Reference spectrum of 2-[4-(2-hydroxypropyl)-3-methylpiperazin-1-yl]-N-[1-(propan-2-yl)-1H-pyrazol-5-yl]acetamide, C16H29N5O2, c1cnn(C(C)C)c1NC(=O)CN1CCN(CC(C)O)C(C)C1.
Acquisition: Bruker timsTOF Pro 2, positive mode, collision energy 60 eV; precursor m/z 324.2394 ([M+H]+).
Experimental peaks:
m/z,abundance (%)
70.066,12
72.081,8
80.050,4
82.066,14
83.061,6
83.073,3
84.056,5
84.081,12
96.057,4
96.069,2
96.081,4
97.077,7
98.084,3
98.097,5
100.076,8
111.092,100
128.109,4
138.117,3
156.126,23
171.150,5
